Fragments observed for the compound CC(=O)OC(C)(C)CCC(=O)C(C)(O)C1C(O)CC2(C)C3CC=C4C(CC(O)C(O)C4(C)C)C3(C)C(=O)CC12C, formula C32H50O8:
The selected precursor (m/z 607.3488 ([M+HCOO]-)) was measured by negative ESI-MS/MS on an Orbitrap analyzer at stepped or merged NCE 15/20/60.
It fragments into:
abundant:
59.0134
less abundant:
561.3437; 44.9979; 483.3116
low abundance:
501.3221; 343.2293; 607.3506
